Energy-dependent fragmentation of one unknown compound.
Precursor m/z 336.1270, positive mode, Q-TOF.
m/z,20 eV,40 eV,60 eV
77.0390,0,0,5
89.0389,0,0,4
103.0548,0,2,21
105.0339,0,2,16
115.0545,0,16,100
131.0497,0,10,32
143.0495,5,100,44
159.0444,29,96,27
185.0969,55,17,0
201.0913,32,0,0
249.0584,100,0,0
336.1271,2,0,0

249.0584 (C13H13O3S+) dominates at low energy and 115.0545 (C9H7+) at high energy.
Q: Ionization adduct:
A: [M+H]+
Q: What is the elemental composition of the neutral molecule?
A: C17H21NO4S
Q: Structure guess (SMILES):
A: CCCOc1ccc(S(=O)(=O)N2CCOCC2)c2ccccc12
